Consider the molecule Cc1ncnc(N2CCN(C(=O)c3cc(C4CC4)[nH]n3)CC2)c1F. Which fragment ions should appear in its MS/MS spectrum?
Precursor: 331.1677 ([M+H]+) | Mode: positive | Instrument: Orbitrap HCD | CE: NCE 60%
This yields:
strong (>30%): 135.055 [C7H7N2O+] 153.066 154.077 [C7H9FN3+] 197.120 [C9H14FN4+]
medium (5-30%): 77.038 204.113 [C11H14N3O+]
